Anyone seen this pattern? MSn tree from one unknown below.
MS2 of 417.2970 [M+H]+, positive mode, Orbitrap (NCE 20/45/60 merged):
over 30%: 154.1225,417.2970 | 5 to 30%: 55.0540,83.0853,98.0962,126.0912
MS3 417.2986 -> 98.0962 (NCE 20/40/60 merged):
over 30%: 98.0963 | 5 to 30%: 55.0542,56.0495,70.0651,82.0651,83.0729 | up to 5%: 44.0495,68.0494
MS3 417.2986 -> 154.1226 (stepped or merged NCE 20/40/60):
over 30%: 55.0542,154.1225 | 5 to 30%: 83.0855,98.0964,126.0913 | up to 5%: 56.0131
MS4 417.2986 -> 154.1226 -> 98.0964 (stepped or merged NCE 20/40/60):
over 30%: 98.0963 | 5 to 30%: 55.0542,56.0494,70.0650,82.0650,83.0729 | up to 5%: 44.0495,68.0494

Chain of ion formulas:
C22H37N6O2+ -(C16H25N5O2)-> C6H12N+
C22H37N6O2+ -(C13H21N5O)-> C9H16NO+ -(C3H4O)-> C6H12N+
FORMULA: C22H36N6O2
SMILES: NC(=O)C1CCN(c2nnc(C3CCCC3)n2CCC(=O)N2CCCCCC2)CC1
